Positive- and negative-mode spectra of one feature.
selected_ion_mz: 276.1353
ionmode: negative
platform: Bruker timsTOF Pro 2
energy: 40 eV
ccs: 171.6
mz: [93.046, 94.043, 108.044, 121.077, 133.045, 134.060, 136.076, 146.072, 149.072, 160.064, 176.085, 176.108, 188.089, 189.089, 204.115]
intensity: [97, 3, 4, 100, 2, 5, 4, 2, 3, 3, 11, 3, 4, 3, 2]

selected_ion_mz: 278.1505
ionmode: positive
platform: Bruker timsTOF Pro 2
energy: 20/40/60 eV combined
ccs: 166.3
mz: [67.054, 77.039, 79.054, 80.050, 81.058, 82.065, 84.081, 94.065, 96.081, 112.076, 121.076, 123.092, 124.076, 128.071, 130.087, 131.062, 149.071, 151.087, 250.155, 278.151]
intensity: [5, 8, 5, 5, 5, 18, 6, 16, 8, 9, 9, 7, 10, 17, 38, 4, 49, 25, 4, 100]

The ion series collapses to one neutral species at 277.1426 from 276.1353 as [M-H]-; 277.1432 from 278.1505 as [M+H]+.
Formula: C14H19N3O3
Fragments: from the [M+H]+ precursor, 151.087 C8H11N2O+, 149.071 C8H9N2O+, 130.087 C6H12NO2+, 128.071 C6H10NO2+, 82.065 C5H8N+
Smiles: CC(C)c1ncncc1C(=O)N1CCC(C(=O)O)CC1
